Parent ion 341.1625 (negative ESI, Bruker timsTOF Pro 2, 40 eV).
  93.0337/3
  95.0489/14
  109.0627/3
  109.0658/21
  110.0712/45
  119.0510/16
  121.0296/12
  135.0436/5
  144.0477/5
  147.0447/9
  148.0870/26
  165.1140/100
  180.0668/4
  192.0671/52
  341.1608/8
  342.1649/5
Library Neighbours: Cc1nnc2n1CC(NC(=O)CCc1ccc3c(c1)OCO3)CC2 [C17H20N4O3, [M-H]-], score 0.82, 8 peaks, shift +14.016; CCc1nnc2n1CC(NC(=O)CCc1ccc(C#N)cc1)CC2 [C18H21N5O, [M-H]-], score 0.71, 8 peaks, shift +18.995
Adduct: [M-H]-
Candidate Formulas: C18H22N4O3 (+1.7 ppm), C17H27ClN2O3 (-3.6 ppm), C13H31ClN4S2 (+5.6 ppm), C18H22F4N2 (-6.2 ppm), C15H23F5N2O (-9.6 ppm); 47 CHNOPSFCl formulas within 10 ppm
Formula: C18H22N4O3
Smiles: CCc1nnc2n1CC(NC(=O)CCc1ccc3c(c1)OCO3)CC2
